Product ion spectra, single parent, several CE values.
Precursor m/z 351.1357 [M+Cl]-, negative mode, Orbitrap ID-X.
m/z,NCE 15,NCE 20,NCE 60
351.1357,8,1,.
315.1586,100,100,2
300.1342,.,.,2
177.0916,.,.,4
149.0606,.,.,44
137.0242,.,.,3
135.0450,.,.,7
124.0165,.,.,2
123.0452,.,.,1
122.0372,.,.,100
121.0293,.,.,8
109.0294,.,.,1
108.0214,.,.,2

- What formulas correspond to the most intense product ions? 149.0606 C9H9O2-, 122.0372 C7H6O2-
- MolecularFormula: C19H24O4
- Class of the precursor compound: Lignans, neolignans and related compounds / Dibenzylbutane lignans
- Canonical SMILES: COc1cc(CC(C)C(C)Cc2ccc(O)c(O)c2)ccc1O
